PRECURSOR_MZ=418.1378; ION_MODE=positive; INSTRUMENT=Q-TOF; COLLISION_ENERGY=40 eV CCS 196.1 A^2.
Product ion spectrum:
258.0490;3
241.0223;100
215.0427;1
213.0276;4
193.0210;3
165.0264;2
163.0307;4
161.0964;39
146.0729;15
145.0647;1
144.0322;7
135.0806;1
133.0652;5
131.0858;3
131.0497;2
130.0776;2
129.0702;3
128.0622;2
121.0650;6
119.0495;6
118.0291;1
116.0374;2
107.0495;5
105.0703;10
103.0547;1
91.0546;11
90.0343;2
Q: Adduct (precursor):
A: [M+H]+
Q: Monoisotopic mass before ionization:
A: 417.1300
Q: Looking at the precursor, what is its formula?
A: C21H19F3N3O3+
Q: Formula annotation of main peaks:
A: 241.0223 C10H4F3N2O2+; 161.0964 C11H13O+; 144.0322 C8H4N2O+; 133.0652 C9H9O+; 121.0650 C8H9O+; 119.0495 C8H7O+; 105.0703 C8H9+; 91.0546 C7H7+
Q: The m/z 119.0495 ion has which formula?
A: C8H7O+
Q: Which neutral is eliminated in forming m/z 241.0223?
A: C11H15NO
Q: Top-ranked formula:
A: C21H18F3N3O3
Q: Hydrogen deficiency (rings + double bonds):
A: 13
Q: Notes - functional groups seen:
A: amide; methoxy; benzene ring; trifluoromethyl
Q: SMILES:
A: COc1ccccc1C1(CNC(=O)c2cccc(-c3noc(C(F)(F)F)n3)c2)CC1
